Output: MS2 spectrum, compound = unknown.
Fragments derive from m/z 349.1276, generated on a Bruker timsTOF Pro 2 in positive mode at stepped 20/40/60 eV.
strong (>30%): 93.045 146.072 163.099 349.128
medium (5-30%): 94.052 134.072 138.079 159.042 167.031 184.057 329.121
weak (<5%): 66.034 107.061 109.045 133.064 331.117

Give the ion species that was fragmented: [M+H]+. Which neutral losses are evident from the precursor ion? FH (hydrogen fluoride) to 329.121. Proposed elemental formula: C17H15F3N4O. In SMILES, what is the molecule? O=C(Cc1cccc(C(F)(F)F)c1)NCCc1nnc2ccccn12.
